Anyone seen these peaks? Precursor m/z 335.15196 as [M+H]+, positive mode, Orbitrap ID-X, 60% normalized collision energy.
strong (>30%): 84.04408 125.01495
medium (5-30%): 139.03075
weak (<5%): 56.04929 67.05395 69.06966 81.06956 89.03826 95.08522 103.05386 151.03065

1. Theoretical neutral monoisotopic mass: 334.1448
2. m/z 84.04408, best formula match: C4H6NO+
3. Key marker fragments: 125.01495 = chlorobenzyl
4. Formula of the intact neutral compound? C18H23ClN2O2
5. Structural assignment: O=C1CCC(C(=O)NCC2(c3ccc(Cl)cc3)CCCCC2)N1
